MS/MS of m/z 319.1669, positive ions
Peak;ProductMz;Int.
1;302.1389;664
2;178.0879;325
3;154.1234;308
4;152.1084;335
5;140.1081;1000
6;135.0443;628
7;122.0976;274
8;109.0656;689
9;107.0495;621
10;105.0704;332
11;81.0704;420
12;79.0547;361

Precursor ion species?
[M+H]+
Possible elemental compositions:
C14H23FN2O5 (+1.6 ppm), C8H24FN6O4P (+4.9 ppm), C17H22N2O4 (+5.2 ppm), C14H24ClFN4O (-8.3 ppm); 33 CHNOPSFCl formulas within 10 ppm
Deduce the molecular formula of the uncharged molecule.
C17H22N2O4
Formula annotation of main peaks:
302.1389 C17H20NO4+, 140.1081 C8H14NO+, 135.0443 C8H7O2+, 109.0656 C7H9O+, 107.0495 C7H7O+
Which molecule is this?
3-(2-{2-oxa-7-azaspiro[4.5]decan-7-yl}-2-oxoethoxy)benzamide
Structure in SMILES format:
O1CCC2(CCCN(C(=O)COc3cccc(C(N)=O)c3)C2)C1
MS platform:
Bruker timsTOF Pro 2
Energy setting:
40 eV
Collision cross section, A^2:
168.8
